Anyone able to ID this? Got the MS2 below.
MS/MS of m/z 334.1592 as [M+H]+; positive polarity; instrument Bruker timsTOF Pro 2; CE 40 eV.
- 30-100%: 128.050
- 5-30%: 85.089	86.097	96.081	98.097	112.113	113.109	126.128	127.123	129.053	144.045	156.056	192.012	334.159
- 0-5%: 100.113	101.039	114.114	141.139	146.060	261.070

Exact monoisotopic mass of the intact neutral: 333.1511
PRECURSOR_FORMULA: C17H24N3O2S+
Major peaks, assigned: 192.012 C9H6NO2S+; 128.050 C9H6N+; 126.128 C8H16N+; 113.109 C6H13N2+; 112.113 C7H14N+; 98.097 C6H12N+; 96.081 C6H10N+; 85.089 C5H11N+
Assignment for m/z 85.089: C5H11N+
Which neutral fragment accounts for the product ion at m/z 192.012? C8H18N2
Assigned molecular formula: C17H23N3O2S
Determine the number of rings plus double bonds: 8
Present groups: tertiary amine; sulfonamide; benzene ring; pyridine; pyrrolidine
2D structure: CCN(CC)C1CCN(S(=O)(=O)c2cccc3cnccc23)C1
